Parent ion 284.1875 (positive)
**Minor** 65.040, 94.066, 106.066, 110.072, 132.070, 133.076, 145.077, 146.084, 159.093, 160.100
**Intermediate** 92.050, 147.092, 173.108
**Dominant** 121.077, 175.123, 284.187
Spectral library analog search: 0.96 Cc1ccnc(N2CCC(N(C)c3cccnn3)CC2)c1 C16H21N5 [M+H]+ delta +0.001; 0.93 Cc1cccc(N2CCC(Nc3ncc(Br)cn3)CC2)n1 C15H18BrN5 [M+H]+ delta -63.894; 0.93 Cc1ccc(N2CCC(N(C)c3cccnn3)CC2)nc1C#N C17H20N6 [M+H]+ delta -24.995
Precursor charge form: [M+H]+
Neutral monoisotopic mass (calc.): 283.1797
Formula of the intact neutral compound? C16H21N5
Can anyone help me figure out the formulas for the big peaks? 175.123 C11H15N2+; 121.077 C7H9N2+; 92.050 C6H6N+
Calc. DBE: 9
Translate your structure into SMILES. Cc1cccc(N2CCC(N(C)c3cccnn3)CC2)n1
MS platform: Bruker timsTOF Pro 2
Which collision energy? 20/40/60 eV combined
CCS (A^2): 161.7
